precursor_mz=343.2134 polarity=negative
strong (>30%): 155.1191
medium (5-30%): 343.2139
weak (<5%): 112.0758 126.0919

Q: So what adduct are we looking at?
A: [M-H]-
Q: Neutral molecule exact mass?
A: 344.2212
Q: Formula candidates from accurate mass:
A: C19H28N4O2 (-1.6 ppm), C12H28N10S (-3.6 ppm), C16H29FN4O3 (-4.9 ppm), C17H33N2O3P (-6.4 ppm); 23 CHNOPSFCl formulas within 10 ppm
Q: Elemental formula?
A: C19H28N4O2
Q: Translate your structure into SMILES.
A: O=C(NCCNC(=O)C1CCCC1)NC1CCN(c2ccccc2)C1
Q: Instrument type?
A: Bruker timsTOF Pro 2
Q: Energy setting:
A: 20/40/60 eV combined
Q: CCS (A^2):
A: 190.2
